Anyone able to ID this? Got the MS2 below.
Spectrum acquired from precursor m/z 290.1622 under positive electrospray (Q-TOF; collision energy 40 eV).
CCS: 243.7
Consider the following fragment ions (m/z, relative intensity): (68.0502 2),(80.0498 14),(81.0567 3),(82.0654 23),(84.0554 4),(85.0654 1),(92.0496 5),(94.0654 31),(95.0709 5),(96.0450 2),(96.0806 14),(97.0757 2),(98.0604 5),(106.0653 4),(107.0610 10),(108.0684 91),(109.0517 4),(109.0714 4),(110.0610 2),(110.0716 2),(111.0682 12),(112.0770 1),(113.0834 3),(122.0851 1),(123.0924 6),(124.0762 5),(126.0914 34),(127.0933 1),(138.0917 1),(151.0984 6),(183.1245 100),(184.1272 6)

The [M+H]+ assignment implies a neutral mass of 290.1622 - 1.0073 = 289.1549 Da.
Candidates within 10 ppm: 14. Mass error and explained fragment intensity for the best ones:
C11H20FN5O3 -0.3 ppm, 99%
C14H19N5O2 +3.6 ppm, 98%
C9H17F2N9 -8.9 ppm, 98%
Spectrum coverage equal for C14H19N5O2 and C11H20FN5O3. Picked C14H19N5O2, +3.6 ppm, RDBE 8.
Annotated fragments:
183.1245 C8H15N4O+, loss of C6H5NO
123.0924 C7H11N2+, loss of C7H9N3O2
108.0684 C6H8N2+, loss of C8H12N3O2
107.0610 C6H7N2+, loss of C8H13N3O2
94.0654 C6H8N+, loss of C8H12N4O2
82.0654 C5H8N+, loss of C9H12N4O2
80.0498 C5H6N+, loss of C9H14N4O2
So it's COC1CN(C(=O)c2[nH]ccc2C)CC1c1cn(C)nn1, which fits C14H19N5O2.
